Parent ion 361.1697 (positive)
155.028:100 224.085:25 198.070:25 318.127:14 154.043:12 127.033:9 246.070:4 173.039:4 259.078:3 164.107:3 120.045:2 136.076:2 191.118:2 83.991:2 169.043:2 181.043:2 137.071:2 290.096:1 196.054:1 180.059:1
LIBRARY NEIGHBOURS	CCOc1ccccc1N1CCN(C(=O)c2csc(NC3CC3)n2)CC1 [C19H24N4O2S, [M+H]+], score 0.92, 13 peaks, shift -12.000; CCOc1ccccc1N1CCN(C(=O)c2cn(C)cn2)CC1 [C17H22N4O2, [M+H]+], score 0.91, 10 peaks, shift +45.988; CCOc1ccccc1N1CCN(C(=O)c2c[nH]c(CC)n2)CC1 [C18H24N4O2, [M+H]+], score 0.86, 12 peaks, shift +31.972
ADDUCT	[M+H]+
CANDIDATE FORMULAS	C18H30ClO3P (+0.9 ppm), C18H24N4O2S (+1.2 ppm), C13H27F3N4S2 (-1.4 ppm), C12H26F2N4O4S (-5.2 ppm); 74 CHNOPSFCl formulas within 10 ppm
FORMULA	C18H24N4O2S
FRAGMENTS	318.127 C16H20N3O2S+; 224.085 C10H14N3OS+; 198.070 C8H12N3OS+; 155.028 C6H7N2OS+; 154.043 C6H8N3S+; 127.033 C5H7N2S+
GROUPS	amide; aniline nitrogen; benzene ring; piperazine; thiazole
SMILES	CCNc1nc(C(=O)N2CCN(c3ccccc3OCC)CC2)cs1
NAME	4-[4-(2-ethoxyphenyl)piperazine-1-carbonyl]-N-ethyl-1,3-thiazol-2-amine
INSTRUMENT	Bruker timsTOF Pro 2
COLLISION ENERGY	40 eV
CCS	191.4
